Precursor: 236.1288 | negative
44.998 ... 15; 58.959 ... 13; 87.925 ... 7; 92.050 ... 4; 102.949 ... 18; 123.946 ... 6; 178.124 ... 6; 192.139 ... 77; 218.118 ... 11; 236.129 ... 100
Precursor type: [M-H]-
Give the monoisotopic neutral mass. 237.1365
What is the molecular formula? C13H19NO3
Q: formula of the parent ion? C13H18NO3-
Annotated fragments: 218.118 C13H16NO2-, 192.139 C12H18NO-, 178.124 C11H16NO-, 44.998 CHO2-
Characteristic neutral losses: H2O (water) to 218.118; CO2 (carbon dioxide) to 192.139
Structural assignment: C(=O)(O)CNC(=O)C12CC3CC(CC(C3)C1)C2
Which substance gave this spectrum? 1-adamantecarboxylic acid glycine
Instrument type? Orbitrap ID-X
Energy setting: 60% (normalized)
